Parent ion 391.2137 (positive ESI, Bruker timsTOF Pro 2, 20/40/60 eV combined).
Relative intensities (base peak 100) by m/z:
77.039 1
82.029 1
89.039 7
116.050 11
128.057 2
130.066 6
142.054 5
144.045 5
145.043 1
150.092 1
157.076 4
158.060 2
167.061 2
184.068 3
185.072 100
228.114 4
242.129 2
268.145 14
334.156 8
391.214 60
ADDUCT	[M+H]+
NEUTRAL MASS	390.2056
CANDIDATE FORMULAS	C20H27FN4O3 (-0.8 ppm), C23H26N4O2 (+2.2 ppm), C17H28F2N4O4 (-3.7 ppm); 75 CHNOPSFCl formulas within 10 ppm
FORMULA	C23H26N4O2
FRAGMENTS	334.156 C20H20N3O2+, 268.145 C16H18N3O+, 185.072 C11H9N2O+, 116.050 C8H6N+, 89.039 C7H5+
SMILES	COc1cccc(N2CCN(C(=O)c3cc(C)n(-c4ccccc4)n3)CC2C)c1
